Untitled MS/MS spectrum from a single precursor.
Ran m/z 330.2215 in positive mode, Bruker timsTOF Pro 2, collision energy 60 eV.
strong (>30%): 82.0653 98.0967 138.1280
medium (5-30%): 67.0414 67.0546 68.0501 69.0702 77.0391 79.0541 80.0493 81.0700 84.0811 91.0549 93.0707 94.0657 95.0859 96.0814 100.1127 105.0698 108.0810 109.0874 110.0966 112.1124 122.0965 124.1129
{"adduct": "[M+H]+", "formula": "C16H31N3O2S", "smiles": "CC1CCN(S(=O)(=O)N2CCC(C3NCC3(C)C)CC2)CC1"}
